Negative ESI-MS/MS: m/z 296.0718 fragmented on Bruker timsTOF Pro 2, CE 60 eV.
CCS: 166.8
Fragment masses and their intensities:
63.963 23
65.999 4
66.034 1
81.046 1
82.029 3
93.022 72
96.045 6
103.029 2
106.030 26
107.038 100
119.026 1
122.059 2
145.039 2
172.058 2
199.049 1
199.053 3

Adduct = [M-H]-
Formula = C12H15N3O4S
Smiles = COc1cc(CNS(=O)(=O)c2c(C)noc2C)ccn1
